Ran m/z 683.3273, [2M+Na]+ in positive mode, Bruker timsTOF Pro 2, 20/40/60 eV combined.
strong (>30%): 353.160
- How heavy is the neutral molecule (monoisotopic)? 330.1692
- Give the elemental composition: C17H22N4O3
- PRECURSOR_FORMULA: C34H44N8NaO6+
- Assigned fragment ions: 353.160 C17H22N4NaO3+
